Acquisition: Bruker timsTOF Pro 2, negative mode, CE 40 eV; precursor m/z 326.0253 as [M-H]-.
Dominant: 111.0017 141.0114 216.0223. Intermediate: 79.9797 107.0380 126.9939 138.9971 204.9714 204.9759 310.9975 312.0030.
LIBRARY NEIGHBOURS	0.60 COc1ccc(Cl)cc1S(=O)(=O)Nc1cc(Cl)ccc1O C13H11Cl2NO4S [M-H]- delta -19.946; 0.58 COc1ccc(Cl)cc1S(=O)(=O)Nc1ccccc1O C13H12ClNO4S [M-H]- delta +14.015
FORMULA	C14H14ClNO4S
FRAGMENTS	141.0114 C7H6ClO-; 138.9971 C7H4ClO-; 126.9939 C6H4ClO-; 111.0017 C6H4Cl-; 107.0380 C6H5NO-
GROUPS	methoxy, aniline nitrogen, sulfonamide, benzene ring, aryl chloride
NAME	5-chloro-2-methoxy-N-(2-methoxyphenyl)benzene-1-sulfonamide
SMILES	COc1ccccc1NS(=O)(=O)c1cc(Cl)ccc1OC
